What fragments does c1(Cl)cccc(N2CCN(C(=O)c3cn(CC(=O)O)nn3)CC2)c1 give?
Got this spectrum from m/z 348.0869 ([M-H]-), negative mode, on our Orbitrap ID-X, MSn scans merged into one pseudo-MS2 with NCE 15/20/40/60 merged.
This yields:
moderate (5-30%): m/z 54.0347 [C3H4N-],123.0562,126.0115 [C6H5ClN-],152.0271 [C8H7ClN-],195.0692 [C10H12ClN2-],348.0867 [C15H15ClN5O3-]
intense (30-100%): m/z 140.0272 [C7H7ClN-],276.0905
